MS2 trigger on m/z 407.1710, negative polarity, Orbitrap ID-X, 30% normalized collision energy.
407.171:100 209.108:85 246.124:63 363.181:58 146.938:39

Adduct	[M-H]-
Formula	C22H24N4O4
Fragments	363.181 C21H23N4O2-, 246.124 C13H16N3O2-
Smiles	Cc1cc(C(C)Nc2ccccc2C(=O)O)c2nc(N3CCOCC3)cc(=O)n2c1
